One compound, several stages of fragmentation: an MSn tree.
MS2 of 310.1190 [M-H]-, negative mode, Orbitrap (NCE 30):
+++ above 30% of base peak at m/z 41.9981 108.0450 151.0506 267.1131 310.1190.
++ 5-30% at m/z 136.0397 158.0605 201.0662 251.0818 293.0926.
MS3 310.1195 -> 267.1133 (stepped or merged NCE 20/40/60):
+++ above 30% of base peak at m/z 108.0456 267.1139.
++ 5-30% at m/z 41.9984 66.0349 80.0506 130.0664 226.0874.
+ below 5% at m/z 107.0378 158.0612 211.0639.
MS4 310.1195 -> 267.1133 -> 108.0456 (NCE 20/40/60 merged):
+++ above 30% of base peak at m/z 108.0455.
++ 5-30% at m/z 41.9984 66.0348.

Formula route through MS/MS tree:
C17H16N3O3- -(CHNO)-> C16H15N2O2- -(C10H9NO)-> C6H6NO-
Anyone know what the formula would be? C17H17N3O3
Predicted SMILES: Cc1cc(C(=O)N2Cc3ccccc3CC2C(N)=O)cc(=O)[nH]1
